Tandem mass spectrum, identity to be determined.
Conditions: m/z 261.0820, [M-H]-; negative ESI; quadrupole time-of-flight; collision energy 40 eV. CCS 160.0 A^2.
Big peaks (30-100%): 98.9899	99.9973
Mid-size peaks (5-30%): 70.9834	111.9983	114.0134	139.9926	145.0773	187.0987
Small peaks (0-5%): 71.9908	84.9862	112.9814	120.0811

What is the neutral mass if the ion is [M-H]-? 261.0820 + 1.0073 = 262.0893 Da.
Tolerance 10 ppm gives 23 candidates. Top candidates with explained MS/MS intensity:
C12H14N4OS +1.7 ppm, 100%
C9H15FN4O2S -2.7 ppm, 100%
C10H19N2O2PS -4.6 ppm, 100%
Equal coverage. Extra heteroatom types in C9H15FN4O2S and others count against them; C12H14N4OS stands (+1.7 ppm, RDBE 8).
Fragment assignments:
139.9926 C4H2N3OS-, loss of C8H11N
114.0134 C3H4N3S-, loss of C9H9NO
111.9983 C3H2N3S-, loss of C9H11NO
99.9973 C2H2N3S-, loss of C10H11NO
70.9834 C2HNS-, loss of C10H12N3O
What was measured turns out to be Cc1ccc(C)c(NC(=O)CSc2nnc[nH]2)c1, i.e. C12H14N4OS.
